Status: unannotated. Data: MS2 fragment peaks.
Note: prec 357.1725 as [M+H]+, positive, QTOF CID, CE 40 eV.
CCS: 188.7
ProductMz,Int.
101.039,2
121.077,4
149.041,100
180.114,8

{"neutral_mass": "356.1649", "precursor_ion": "C19H22FN4O2+", "fragments": "149.041 C9H6FO+", "formula": "C19H21FN4O2", "rdbe": "11", "groups": "lactam, secondary amine, benzene ring, furan, pyrazole, aryl fluoride", "smiles": "CN1C(=O)CC(CNCc2cc3cc(F)ccc3o2)C1c1cnn(C)c1"}
